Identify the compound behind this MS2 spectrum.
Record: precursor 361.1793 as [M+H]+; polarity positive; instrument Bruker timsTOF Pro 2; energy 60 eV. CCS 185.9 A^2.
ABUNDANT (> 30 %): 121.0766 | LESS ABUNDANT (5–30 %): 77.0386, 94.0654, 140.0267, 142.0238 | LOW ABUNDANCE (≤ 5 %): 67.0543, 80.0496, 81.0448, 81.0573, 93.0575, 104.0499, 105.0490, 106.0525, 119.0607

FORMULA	C19H25ClN4O
SMILES	CC(C)(C)n1ncc2c1CCCC2NC(=O)CNc1ccccc1Cl
NAME	N-(1-tert-butyl-4,5,6,7-tetrahydro-1H-indazol-4-yl)-2-[(2-chlorophenyl)amino]acetamide
